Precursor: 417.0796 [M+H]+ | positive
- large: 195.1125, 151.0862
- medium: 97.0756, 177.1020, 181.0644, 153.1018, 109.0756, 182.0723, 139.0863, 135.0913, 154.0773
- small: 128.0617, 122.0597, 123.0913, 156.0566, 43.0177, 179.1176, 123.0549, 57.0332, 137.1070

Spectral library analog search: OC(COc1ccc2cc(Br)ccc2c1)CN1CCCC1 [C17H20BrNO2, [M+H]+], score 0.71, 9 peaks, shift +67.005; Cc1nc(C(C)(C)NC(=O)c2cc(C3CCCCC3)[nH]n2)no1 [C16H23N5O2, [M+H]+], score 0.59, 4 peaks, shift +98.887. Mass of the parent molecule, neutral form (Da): 416.0736. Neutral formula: C20H21BrN2O3. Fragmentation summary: 195.1125 C10H15N2O2+; 181.0644 C13H9O+; 177.1020 C10H13N2O+; 151.0862 C8H11N2O+; 97.0756 C5H9N2+. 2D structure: c12ccc(OCC(O)Cn3nc(C)c(C(C)=O)c3C)cc1ccc(Br)c2. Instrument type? Orbitrap ID-X. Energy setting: NCE 60%.
